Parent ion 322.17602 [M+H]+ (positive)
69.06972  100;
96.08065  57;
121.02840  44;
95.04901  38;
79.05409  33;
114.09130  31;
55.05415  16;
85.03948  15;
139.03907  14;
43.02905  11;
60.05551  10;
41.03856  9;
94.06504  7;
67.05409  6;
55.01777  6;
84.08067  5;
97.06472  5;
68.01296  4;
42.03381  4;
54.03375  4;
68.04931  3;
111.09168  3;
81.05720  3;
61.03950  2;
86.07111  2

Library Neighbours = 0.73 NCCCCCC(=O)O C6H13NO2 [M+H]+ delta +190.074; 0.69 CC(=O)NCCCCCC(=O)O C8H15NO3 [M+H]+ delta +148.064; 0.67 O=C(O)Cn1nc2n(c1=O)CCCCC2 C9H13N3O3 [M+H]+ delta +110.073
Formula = C16H23N3O4
Smiles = C(CCCN=C(N)N)CC(=O)Oc1ccc(C(=O)OCC)cc1
Name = gabexate
Instrument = Orbitrap ID-X
Collision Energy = 60% (normalized)
